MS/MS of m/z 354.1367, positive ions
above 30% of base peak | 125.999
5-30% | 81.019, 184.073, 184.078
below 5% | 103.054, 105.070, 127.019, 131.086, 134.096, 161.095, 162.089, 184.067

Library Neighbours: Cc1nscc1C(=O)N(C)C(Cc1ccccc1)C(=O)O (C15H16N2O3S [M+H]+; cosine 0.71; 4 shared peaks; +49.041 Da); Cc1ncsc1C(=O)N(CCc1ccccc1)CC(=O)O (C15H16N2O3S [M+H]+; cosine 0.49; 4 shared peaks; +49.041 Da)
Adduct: [M+Na]+
Neutral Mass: 331.1467
Formula: C16H21N5OS
Smiles: CNC(=O)C(Cc1ccccc1)Sc1nnnn1C1CCCC1
Name: 2-[(1-cyclopentyl-1H-1,2,3,4-tetrazol-5-yl)sulfanyl]-N-methyl-3-phenylpropanamide
Instrument: Bruker timsTOF Pro 2
Collision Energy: 40 eV
Ccs: 185.0
